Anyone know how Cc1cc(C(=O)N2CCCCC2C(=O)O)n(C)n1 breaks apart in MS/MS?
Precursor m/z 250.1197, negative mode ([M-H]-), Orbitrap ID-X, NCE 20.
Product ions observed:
strong (>30%): 110.061 [C6H8NO-] 206.129 [C11H16N3O-] 250.119 [C12H16N3O3-]
medium (5-30%): 95.061 [C5H7N2-]
weak (<5%): 54.034 [C3H4N-] 81.045 [C4H5N2-]
